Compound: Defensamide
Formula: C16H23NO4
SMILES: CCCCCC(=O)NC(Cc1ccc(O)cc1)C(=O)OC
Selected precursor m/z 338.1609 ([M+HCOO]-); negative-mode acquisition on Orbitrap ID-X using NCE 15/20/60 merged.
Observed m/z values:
S [>30%]	292.1543 [C16H22NO4-]	186.1132 [C9H16NO3-]	44.9978 [CHO2-]
M [5-30%]	154.0870 [C8H12NO2-]	126.0919 [C7H12NO-]	41.9981 [CNO-]
